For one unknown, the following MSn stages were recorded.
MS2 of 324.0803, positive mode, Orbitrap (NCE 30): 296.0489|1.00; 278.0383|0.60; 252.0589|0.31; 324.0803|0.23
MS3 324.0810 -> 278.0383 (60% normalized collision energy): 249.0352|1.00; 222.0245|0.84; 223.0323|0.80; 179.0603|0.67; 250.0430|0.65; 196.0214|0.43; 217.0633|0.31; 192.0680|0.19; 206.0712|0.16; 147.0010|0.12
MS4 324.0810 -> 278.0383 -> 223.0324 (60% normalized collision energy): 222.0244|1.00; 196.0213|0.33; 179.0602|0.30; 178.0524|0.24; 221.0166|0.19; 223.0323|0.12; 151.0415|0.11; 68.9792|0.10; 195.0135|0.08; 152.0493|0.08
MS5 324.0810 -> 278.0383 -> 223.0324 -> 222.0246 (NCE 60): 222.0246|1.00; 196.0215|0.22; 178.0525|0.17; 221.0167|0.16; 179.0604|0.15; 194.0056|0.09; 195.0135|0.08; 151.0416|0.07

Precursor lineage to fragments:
C17H14N3O2S+ -(C2H6O)-> C15H8N3OS+ -(C2HNO)-> C13H7N2S+ -(H)-> C13H6N2S+
{"adduct": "[M+H]+", "formula": "C17H13N3O2S", "smiles": "CCOC(=O)c1sc2nccc3c2c1N=CN3c1ccccc1"}
